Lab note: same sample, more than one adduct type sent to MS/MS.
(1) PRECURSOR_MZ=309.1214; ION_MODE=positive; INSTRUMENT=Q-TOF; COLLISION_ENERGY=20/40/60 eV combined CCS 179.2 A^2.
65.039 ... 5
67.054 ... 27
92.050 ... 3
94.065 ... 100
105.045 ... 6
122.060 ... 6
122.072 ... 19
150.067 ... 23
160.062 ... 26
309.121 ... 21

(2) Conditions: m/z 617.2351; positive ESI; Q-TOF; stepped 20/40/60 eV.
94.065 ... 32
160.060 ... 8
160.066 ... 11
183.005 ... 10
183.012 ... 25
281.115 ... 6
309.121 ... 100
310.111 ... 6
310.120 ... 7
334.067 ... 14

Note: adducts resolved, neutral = 308.1141 from 309.1214 as [M+H]+, 308.1139 from 617.2351 as [2M+H]+.
formula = C14H12N8O
fragments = from the [M+H]+ precursor, 160.062 C7H6N5+, 122.072 C6H8N3+, 105.045 C6H5N2+
smiles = c1cc2[nH]nnc2cc1-c1noc(C2CCCc3[nH]nnc32)n1
